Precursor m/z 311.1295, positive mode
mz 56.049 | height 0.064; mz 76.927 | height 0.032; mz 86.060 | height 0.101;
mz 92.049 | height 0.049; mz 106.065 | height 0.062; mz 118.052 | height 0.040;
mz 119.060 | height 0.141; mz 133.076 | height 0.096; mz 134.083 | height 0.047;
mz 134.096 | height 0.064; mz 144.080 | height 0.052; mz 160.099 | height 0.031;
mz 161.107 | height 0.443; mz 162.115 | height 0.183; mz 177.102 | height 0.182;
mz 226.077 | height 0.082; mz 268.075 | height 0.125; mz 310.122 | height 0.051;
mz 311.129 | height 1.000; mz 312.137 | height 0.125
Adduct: [M]+
Neutral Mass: 311.1304
Formula: C14H21N3O3S
Smiles: Nc1cc(S(=O)(=O)N2CCOCC2)ccc1N1CCCC1
Instrument: Orbitrap ID-X
Collision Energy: merged NCE 20/45/60
